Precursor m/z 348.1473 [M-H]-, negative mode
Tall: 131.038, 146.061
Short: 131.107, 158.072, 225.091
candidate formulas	C19H19N5O2 (+2.0 ppm), C11H20F5N5O2 (+2.5 ppm), C18H24ClN3O2 (-3.2 ppm); 55 CHNOPSFCl formulas within 10 ppm
formula	C19H19N5O2
smiles	COc1ccc(-n2nc(C(=O)Nc3cnc(C4CC4)nc3)cc2C)cc1
instrument	Bruker timsTOF Pro 2
collision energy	40 eV
ccs	193.8
